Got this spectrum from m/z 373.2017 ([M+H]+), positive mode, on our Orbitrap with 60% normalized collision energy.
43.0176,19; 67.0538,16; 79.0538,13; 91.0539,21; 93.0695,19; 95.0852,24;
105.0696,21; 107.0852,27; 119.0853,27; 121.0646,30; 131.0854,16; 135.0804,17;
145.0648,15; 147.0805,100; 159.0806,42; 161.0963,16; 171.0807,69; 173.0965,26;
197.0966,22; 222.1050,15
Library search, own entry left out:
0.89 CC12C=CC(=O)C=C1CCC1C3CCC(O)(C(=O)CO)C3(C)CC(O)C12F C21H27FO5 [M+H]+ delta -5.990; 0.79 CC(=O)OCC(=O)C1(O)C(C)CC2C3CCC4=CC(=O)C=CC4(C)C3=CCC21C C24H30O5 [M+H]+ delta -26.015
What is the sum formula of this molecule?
C22H28O5
Which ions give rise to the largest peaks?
171.0807 C12H11O+, 159.0806 C11H11O+, 147.0805 C10H11O+, 121.0646 C8H9O+, 119.0853 C9H11+
Name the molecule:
meprednisone
Enter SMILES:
CC1CC2C3CCC4=CC(=O)C=CC4(C)C3C(=O)CC2(C)C1(O)C(=O)CO
